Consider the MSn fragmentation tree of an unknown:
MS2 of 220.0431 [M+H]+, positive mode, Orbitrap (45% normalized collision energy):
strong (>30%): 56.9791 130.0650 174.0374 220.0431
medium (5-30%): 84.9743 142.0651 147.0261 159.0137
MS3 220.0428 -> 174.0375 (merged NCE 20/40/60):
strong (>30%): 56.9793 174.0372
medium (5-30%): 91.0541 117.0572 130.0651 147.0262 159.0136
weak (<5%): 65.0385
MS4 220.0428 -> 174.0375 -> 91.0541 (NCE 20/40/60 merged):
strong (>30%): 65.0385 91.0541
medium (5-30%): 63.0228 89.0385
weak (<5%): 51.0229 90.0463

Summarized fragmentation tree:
C11H10NO2S+ -(CH2O2)-> C10H8NS+ -(C3HNS)-> C7H7+
{"formula": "C11H9NO2S", "smiles": "Cc1ccc(-c2nc(C(=O)O)cs2)cc1"}
